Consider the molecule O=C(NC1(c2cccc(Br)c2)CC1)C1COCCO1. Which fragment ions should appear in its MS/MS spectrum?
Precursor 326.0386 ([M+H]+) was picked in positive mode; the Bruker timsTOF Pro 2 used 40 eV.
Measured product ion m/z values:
212.007 | 999
116.062 | 625 [C9H8+]
87.044 | 445 [C4H7O2+]
133.090 | 120 [C9H11N+]
133.088 | 113
115.055 | 107 [C9H7+]
132.083 | 91 [C9H10N+]
196.982 | 37
